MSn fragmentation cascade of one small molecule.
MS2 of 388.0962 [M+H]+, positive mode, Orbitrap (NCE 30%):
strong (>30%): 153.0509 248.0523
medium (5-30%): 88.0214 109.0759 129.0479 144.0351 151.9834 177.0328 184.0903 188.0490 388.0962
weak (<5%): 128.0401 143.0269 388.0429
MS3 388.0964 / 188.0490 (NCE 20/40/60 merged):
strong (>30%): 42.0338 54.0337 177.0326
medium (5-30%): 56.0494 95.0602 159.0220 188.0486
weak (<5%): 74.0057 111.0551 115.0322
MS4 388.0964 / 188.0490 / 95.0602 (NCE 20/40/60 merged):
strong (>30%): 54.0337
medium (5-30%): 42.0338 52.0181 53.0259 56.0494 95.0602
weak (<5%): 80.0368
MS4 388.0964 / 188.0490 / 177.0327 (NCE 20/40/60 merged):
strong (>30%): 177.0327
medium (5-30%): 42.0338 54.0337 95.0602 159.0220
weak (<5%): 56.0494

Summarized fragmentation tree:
C16H20F2N3O2S2+, minus C10H10F2S gives C6H10N3O2S+, minus CH3NO2S gives C5H7N2+
FORMULA: C16H19F2N3O2S2
SMILES: Cc1nc(S(=O)(=O)N2CCSC(c3cc(F)ccc3F)CC2)cn1C
